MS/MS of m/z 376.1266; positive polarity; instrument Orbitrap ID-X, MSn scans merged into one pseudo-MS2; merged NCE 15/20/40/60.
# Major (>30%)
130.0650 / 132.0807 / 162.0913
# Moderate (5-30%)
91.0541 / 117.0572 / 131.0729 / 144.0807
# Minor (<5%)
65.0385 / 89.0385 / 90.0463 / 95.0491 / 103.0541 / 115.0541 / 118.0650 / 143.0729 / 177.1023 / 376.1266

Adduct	[M+H]+
Neutral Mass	375.1195
Candidate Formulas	C19H16F3N3O2 (-0.4 ppm), C12H25NO10S (-1.6 ppm), C15H23FN3O3PS (+3.1 ppm); 53 CHNOPSFCl formulas within 5 ppm
Formula	C19H16F3N3O2
Fragments	162.0913 C10H12NO+; 132.0807 C9H10N+; 130.0650 C9H8N+
Diagnostic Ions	91.0541 = benzyl/tropylium
Smiles	c1c(-c2noc(CN3CC(CO)c4ccccc43)n2)cccc1C(F)(F)F
Name	[1-({3-[3-(trifluoromethyl)phenyl]-1,2,4-oxadiazol-5-yl}methyl)-2,3-dihydro-1H-indol-3-yl]methanol
